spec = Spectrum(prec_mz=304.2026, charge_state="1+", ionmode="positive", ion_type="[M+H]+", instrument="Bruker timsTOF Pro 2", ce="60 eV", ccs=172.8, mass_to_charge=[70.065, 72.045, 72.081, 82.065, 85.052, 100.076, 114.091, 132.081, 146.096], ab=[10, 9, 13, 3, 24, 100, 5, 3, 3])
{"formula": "C17H25N3O2", "smiles": "CC(NCC1CN(C)CCO1)C(=O)N1CCc2ccccc21"}
